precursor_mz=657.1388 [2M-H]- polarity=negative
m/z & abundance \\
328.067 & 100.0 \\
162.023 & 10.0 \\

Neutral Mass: 329.0733
Formula: C14H16FNO5S
Fragments: 328.067 C14H15FNO5S-; 162.023 C5H8NO3S-
Rdbe: 7
Groups: carboxylic acid; amide; sulfone; benzene ring; aryl fluoride
Smiles: OC(=O)C(CNC(=O)C1CCCS1(=O)=O)c1ccc(F)cc1
Instrument: Bruker timsTOF Pro 2
Collision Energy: 20 eV
Ccs: 244.2
